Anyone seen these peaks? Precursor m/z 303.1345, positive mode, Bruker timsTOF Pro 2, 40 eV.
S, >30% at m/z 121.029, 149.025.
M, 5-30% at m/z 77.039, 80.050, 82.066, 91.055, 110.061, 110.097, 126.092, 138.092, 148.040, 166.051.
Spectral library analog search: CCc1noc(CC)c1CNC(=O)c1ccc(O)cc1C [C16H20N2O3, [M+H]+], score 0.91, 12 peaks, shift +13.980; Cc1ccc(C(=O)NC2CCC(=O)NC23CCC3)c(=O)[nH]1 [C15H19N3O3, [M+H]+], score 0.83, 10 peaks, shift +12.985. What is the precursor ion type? [M+H]+. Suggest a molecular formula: C16H18N2O4. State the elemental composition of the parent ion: C16H19N2O4+. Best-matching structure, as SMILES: CCc1noc(CC)c1CNC(=O)c1cccc(C(=O)O)c1. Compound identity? 3-{[(3,5-diethyl-1,2-oxazol-4-yl)methyl]carbamoyl}benzoic acid.
